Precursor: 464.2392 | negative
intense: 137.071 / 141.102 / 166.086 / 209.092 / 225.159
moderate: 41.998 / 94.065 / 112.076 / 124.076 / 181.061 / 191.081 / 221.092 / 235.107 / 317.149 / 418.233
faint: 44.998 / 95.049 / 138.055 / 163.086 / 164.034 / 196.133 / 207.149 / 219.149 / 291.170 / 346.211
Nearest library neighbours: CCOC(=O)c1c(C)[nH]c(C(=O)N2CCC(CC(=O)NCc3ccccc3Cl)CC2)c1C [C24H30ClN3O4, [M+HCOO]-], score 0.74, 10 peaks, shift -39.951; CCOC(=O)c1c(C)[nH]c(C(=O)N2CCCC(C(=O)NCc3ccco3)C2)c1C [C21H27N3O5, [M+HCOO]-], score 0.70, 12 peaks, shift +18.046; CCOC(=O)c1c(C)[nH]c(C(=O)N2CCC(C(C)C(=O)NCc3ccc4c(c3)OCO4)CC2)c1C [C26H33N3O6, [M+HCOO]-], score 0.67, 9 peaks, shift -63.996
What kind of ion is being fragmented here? [M+HCOO]-
Candidate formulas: C22H33N3O5 (-2.4 ppm), C21H39FNO2PS (-3.1 ppm), C20H32F3N3O3 (+3.4 ppm), C17H37Cl2F2N5 (+3.8 ppm), C18H29N9O3 (+4.0 ppm); 34 CHNOPSFCl formulas within 5 ppm
Predicted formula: C22H33N3O5
Lost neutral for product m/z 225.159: C11H13NO5
Report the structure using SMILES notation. CCOC(=O)c1c(C)[nH]c(C(=O)N2CCC(CC(=O)NCC3CCCO3)CC2)c1C
Instrument: Orbitrap ID-X
CE: 60% (normalized)
